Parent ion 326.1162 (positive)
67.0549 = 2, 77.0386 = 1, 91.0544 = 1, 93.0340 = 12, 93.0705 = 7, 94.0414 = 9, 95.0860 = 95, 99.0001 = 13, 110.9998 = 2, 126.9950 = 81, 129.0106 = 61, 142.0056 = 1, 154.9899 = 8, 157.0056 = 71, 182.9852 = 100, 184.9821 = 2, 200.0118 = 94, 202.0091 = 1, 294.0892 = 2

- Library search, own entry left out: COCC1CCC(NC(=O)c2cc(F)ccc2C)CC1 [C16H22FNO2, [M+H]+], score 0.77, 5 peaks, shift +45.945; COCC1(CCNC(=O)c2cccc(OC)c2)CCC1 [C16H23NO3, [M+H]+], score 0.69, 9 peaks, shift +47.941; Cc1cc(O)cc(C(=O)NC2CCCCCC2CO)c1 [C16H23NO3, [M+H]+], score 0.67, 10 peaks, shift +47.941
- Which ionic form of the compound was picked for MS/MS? [M+H]+
- Candidate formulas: C9H20ClN7O2S (+0.5 ppm), C9H19F4N3O3S (+1.8 ppm), C16H20ClNO4 (+2.6 ppm); 54 CHNOPSFCl formulas within 10 ppm
- Elemental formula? C16H20ClNO4
- Which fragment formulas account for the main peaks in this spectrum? 200.0118 C8H7ClNO3+; 182.9852 C8H4ClO3+; 95.0860 C7H11+
- Identified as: 7-chloro-N-[1-(2-methoxyethyl)cyclopentyl]-1,3-dioxaindane-5-carboxamide
- Putative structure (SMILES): COCCC1(NC(=O)c2cc(Cl)c3c(c2)OCO3)CCCC1
- MS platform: Bruker timsTOF Pro 2
- CE: 40 eV
- Collision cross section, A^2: 173.9
